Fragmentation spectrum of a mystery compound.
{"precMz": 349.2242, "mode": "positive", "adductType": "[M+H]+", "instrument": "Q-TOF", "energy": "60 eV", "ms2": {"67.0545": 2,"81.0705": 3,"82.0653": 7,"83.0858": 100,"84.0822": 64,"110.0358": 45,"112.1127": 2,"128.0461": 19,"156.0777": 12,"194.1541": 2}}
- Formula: C18H28N4O3
- Tentative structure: CCOC(=O)c1c[nH]n(C2CCN(C(=O)C3CCCCC3)CC2)c1=N
